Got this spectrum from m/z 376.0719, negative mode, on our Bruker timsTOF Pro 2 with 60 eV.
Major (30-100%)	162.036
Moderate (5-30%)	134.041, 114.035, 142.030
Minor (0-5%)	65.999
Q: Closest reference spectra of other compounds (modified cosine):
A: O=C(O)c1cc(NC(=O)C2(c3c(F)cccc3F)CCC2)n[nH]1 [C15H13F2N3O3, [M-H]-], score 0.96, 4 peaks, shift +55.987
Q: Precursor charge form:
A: [M-H]-
Q: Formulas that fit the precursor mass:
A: C18H11F4N3O2 (+1.2 ppm), C12H17Cl2F4N5 (-1.4 ppm), C12H13F6N3O4 (-4.9 ppm), C11H17ClN7O4P (+6.3 ppm), C18H17FNO5P (-9.7 ppm); 144 CHNOPSFCl formulas within 10 ppm
Q: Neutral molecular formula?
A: C18H11F4N3O2
Q: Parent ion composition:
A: C18H10F4N3O2-
Q: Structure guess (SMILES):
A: c1cc(F)ccc1-n1ccc(=O)c(C(=O)Nc2ccccc2C(F)(F)F)n1
Q: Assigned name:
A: 1-(4-fluorophenyl)-4-oxo-N-[2-(trifluoromethyl)phenyl]-1,4-dihydropyridazine-3-carboxamide
